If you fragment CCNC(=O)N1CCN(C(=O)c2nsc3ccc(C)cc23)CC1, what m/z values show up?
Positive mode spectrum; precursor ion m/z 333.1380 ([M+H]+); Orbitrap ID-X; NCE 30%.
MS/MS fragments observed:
mz:59.0489 int:0.29
mz:69.0332 int:0.15
mz:194.0268 int:0.60
mz:205.0770 int:0.34
mz:219.0586 int:1.00
mz:262.1007 int:0.86
